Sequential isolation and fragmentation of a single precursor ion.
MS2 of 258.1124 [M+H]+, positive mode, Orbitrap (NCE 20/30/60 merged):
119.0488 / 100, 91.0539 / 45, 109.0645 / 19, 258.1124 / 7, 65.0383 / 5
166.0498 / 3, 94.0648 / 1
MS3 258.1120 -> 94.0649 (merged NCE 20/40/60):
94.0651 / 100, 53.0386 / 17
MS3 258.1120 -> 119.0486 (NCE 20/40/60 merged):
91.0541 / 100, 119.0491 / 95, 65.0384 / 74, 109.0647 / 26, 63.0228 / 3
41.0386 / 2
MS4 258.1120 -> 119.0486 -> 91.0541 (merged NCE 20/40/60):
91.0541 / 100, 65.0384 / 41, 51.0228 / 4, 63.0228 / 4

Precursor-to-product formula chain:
C15H16NO3+ -(C9H8O3)-> C6H8N+
C15H16NO3+ -(C7H9NO2)-> C8H7O+ -(CO)-> C7H7+
Which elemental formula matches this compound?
C15H15NO3
Which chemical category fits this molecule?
Organic oxygen compounds > Organooxygen compounds > Carbonyl compounds
Annotated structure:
Cc1ccc(C(=O)c2ccc(CC(=O)O)n2C)cc1
Which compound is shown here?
tolmetin
